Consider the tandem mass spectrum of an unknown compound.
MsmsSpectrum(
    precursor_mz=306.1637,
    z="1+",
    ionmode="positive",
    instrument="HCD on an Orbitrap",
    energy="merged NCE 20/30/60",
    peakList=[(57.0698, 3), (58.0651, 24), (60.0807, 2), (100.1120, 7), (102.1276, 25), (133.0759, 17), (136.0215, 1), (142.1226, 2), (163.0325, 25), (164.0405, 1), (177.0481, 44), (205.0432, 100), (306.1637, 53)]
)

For [M+H]+ the neutral molecule weighs 306.1637 - 1.0073 = 305.1564.
Considering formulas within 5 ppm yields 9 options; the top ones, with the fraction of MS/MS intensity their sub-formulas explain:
C10H22F3N3O4 +0.6 ppm, 92%
C16H23N3OS +0.8 ppm, 100%
C15H25ClFNO2 +2.1 ppm, 92%
The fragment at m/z 164.0405 argues against C10H22F3N3O4, since only C16H23N3OS gives a fit, namely C8H8N2S+.
Formula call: C16H23N3OS | +0.8 ppm | RDBE 7
What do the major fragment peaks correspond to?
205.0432 C10H9N2OS+, loss of C6H15N
177.0481 C9H9N2S+, loss of C7H15NO
163.0325 C8H7N2S+, loss of C8H17NO
102.1276 C6H16N+, loss of C10H8N2OS
58.0651 C3H8N+, loss of C13H16N2OS
Which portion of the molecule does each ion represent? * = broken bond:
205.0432 *C(=O)CSc1nc2ccc(C)cc2[nH]1
177.0481 *CSc1nc2ccc(C)cc2[nH]1
163.0325 *Sc1nc2ccc(C)cc2[nH]1
102.1276 *N(C(C)C)C(C)C
The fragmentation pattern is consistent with Cc1ccc2nc(SCC(=O)N(C(C)C)C(C)C)[nH]c2c1, formula C16H23N3OS.
